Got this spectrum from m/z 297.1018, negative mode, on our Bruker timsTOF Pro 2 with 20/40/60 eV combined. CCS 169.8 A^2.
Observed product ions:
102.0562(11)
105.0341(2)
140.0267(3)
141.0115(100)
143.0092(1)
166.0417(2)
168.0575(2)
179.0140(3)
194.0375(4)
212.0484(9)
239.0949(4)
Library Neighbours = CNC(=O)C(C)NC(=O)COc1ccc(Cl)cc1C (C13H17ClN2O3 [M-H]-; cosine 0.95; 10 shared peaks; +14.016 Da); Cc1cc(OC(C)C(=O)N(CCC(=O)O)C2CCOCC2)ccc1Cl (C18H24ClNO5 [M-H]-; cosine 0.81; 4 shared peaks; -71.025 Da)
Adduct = [M-H]-
Formula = C14H19ClN2O3
Smiles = CCNC(=O)C(C)NC(=O)COc1ccc(Cl)cc1C
